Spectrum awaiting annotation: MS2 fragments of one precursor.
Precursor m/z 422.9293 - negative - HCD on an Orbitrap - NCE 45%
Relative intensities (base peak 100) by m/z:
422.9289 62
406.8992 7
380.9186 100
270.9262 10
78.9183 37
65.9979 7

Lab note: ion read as [M-H]-, so M = 422.9293 + 1.0073 = 423.9366 Da.
Allowing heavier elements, C17H11BrCl2N2O2 fits at -3.6 ppm (RDBE 12).
Formulas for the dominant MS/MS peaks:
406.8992 C16H6BrCl2N2O2-, loss of CH4
380.9186 C15H8BrCl2N2O-, loss of C2H2O
270.9262 C9H5BrClN2O-, loss of C8H5ClO
78.9183 Br-, loss of C17H10Cl2N2O2; bromide
For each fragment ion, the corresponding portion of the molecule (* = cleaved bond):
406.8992 *C(=O)c1c(Nc2ccc(Cl)cc2)[nH]c2c(Br)ccc(Cl)c2c1=O
380.9186 *c1c(Nc2ccc(Cl)cc2)[nH]c2c(Br)ccc(Cl)c2c1=O
270.9262 *Nc1[nH]c2c(Br)ccc(Cl)c2c(=O)c1*
The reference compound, CC(=O)c1c(Nc2ccc(Cl)cc2)[nH]c2c(Br)ccc(Cl)c2c1=O, has the formula C17H11BrCl2N2O2.
